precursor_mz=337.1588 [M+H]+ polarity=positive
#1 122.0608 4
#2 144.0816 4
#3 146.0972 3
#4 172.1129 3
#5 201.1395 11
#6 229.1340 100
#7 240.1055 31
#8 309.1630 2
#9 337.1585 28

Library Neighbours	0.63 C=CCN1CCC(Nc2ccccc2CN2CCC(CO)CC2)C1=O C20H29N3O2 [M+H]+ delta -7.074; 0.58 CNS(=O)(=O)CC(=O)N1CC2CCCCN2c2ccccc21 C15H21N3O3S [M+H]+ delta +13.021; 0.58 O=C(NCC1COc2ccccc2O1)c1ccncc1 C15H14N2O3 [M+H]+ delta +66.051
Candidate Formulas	C17H24N2O3S (+2.3 ppm), C13H23F2N4O2P (-3.4 ppm), C16H26ClFO4 (+3.4 ppm), C9H20F4N6O3 (-5.3 ppm), C16H23F3O4 (-9.9 ppm); 51 CHNOPSFCl formulas within 10 ppm
Formula	C17H24N2O3S
Fragments	240.1055 C12H18NO2S+; 229.1340 C14H17N2O+; 201.1395 C13H17N2+; 172.1129 C12H14N+; 146.0972 C10H12N+; 144.0816 C10H10N+; 122.0608 C7H8NO+
Smiles	CC(C)S(=O)(=O)Cc1cccc(NC2CCN(C3CC3)C2=O)c1
Instrument	Bruker timsTOF Pro 2
Collision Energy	20 eV
